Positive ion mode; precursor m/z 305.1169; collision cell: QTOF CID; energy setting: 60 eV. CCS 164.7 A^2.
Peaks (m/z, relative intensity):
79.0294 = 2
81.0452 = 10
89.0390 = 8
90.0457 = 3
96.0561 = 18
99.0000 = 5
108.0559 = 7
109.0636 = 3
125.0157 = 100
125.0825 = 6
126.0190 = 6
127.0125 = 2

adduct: [M+H]+
formula: C15H17ClN4O
smiles: CC(Cc1ccc(Cl)cc1)C(=O)NCc1nccc(N)n1
